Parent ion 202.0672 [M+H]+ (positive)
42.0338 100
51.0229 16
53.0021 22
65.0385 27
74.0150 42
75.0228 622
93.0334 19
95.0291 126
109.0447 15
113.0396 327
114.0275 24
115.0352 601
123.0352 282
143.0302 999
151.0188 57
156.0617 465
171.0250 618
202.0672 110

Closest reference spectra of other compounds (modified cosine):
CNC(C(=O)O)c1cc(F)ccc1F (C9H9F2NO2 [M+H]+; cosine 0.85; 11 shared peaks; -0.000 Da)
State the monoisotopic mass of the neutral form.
201.0601
Top-ranked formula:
C9H9F2NO2
Proposed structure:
CNC(C(=O)O)c1ccc(F)cc1F
Instrument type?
Orbitrap ID-X, MSn scans merged into one pseudo-MS2
Which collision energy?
merged NCE 20/30/40/60
